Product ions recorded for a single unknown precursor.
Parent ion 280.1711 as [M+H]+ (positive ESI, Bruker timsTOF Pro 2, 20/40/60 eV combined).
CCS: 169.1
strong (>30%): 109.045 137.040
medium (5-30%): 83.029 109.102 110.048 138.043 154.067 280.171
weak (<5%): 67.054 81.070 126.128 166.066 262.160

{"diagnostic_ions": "109.045 = fluorobenzyl", "formula": "C16H22FNO2", "smiles": "Cc1ccc(F)cc1C(=O)NCCC1CCOC(C)C1", "name": "5-fluoro-2-methyl-N-[2-(2-methyloxan-4-yl)ethyl]benzamide"}
